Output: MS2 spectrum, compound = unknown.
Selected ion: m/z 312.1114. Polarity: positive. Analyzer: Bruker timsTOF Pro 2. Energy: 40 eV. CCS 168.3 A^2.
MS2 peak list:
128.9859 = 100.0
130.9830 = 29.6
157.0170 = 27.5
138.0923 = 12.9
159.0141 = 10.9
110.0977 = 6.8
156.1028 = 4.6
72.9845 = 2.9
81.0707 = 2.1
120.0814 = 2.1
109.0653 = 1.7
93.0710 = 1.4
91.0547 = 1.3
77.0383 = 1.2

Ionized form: [M+H]+
Anyone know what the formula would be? C14H18ClN3O3
Assigned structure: C1CC1C1CN(C(=O)c2c(Cl)cnn2CC)CC1C(=O)O
